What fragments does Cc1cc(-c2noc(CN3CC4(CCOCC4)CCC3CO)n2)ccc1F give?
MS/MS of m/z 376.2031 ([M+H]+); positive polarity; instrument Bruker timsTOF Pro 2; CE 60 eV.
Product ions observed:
s [30-100%] at m/z 88.0765 [C4H10NO+] 198.1495 [C11H20NO2+].
m [5-30%] at m/z 79.0546 [C6H7+] 81.0706 [C6H9+] 91.0547 [C7H7+] 93.0703 [C7H9+] 105.0704 [C8H9+] 107.0858 [C8H11+] 109.0654 153.0915 [C9H13O2+] 154.1231 [C9H16NO+] 168.1383 [C10H18NO+].
Ion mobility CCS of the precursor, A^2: 191.7
